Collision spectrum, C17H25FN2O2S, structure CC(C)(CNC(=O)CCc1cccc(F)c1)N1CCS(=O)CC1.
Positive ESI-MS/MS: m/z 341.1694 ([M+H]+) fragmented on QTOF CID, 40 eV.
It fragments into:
peak	m/z	I
1	72.0824	41
2	102.0379	3
3	103.0555	13
4	109.0456	4
5	120.0488	34
6	123.0614	100
7	151.0559	4
8	222.1297	23
CCS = 173.3
